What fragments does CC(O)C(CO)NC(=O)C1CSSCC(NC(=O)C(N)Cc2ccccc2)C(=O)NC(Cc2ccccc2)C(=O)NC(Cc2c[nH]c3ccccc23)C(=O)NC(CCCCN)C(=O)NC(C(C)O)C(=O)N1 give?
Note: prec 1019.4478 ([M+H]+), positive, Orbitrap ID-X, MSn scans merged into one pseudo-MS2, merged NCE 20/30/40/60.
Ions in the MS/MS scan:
56.049:12[C3H6N+] 84.080:48 88.075:11[C4H10NO+] 103.054:16[C8H7+] 120.080:100[C8H10N+] 129.102:44 130.065:11[C9H8N+] 132.080:19[C9H10N+] 157.097:19 159.091:38[C10H11N2+] 170.060:17 258.144:21 298.155:11 306.159:11 315.182:16 334.155:11
